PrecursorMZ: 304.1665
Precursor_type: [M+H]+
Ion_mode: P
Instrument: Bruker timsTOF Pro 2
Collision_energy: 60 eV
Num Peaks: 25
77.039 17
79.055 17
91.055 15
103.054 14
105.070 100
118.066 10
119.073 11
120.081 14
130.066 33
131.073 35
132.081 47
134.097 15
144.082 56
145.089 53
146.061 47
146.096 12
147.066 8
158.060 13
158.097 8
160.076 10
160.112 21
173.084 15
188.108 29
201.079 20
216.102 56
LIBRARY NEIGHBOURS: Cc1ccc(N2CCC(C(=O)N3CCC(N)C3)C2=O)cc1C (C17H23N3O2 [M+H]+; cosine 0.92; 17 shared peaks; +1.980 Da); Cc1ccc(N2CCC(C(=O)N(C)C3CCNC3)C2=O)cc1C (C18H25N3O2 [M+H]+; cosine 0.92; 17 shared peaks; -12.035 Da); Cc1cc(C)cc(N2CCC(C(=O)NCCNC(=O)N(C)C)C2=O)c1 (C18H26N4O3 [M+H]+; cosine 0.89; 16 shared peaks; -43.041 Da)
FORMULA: C16H21N3O3
FRAGMENTS: 216.102 C13H14NO2+; 146.061 C9H8NO+; 145.089 C10H11N+; 144.082 C10H10N+; 132.081 C9H10N+; 131.073 C9H9N+; 130.066 C9H8N+; 105.070 C8H9+
GROUPS: amide; lactam; benzene ring
SMILES: CNC(=O)CNC(=O)C1CCN(c2ccc(C)c(C)c2)C1=O
